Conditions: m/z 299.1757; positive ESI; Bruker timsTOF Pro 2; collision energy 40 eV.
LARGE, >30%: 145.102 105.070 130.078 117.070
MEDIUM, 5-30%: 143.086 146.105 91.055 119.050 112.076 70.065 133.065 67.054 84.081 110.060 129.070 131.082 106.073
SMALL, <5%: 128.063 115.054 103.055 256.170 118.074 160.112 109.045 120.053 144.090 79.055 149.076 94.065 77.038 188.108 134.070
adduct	[M+H]+
formula	C18H22N2O2
fragments	143.086 C11H11+; 112.076 C6H10NO+; 91.055 C7H7+; 84.081 C5H10N+; 70.065 C4H8N+
smiles	CC(=O)NCCC(=O)NC(C)Cc1ccc2ccccc2c1
